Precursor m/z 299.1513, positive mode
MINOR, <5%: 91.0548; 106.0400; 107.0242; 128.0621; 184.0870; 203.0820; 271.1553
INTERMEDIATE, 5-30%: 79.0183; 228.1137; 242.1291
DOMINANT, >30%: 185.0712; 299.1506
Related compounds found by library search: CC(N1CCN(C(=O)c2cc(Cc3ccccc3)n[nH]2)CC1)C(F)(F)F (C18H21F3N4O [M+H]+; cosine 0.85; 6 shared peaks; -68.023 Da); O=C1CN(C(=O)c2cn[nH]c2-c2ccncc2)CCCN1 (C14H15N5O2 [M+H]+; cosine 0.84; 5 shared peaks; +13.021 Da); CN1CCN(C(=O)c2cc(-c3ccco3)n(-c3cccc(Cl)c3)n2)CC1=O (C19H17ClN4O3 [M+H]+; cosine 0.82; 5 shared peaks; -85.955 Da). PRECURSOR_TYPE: [M+H]+. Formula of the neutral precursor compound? C16H18N4O2. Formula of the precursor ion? C16H19N4O2+. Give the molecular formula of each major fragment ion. 228.1137 C13H14N3O+, 185.0712 C11H9N2O+, 79.0183 C5H3O+. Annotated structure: CN1CCN(C(=O)c2cc(Cc3ccccc3)n[nH]2)CC1=O. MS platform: Bruker timsTOF Pro 2. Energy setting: stepped 20/40/60 eV.
